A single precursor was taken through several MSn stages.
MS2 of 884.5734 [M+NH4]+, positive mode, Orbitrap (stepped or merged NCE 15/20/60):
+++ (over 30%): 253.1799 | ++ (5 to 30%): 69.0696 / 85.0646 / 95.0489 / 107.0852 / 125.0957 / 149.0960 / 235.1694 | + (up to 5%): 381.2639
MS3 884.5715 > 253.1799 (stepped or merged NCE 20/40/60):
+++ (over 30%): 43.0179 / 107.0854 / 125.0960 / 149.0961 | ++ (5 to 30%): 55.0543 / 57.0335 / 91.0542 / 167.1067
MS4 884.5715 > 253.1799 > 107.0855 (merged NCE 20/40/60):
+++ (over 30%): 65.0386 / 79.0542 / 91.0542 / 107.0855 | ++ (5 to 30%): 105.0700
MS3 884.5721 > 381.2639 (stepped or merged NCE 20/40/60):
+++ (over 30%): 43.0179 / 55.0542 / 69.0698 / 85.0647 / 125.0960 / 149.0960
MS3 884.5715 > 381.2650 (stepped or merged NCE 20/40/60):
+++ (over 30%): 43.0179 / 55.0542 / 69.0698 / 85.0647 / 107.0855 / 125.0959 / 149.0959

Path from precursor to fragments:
C47H82NO14+ -(C32H57NO11)-> C15H25O3+
C47H82NO14+ -(C25H45NO9)-> C22H37O5+
C47H82NO14+ -(C25H45NO9)-> C22H37O5+
Which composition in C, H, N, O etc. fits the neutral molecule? C47H78O14. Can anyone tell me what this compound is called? Dianemycin. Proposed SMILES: COC1CCC(OC2CC(C3(C)CCC4(CC(O)C(C)C(C(C)C=C(C)C(=O)C(C)CC(C)C(=O)O)O4)O3)OC3(OC(C4OC(O)(CO)C(C)CC4C)CC3C)C2C)OC1C. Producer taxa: Streptomyces bingchenggensis, Streptomyces nanchangensis, Streptomyces milbemycinicus.
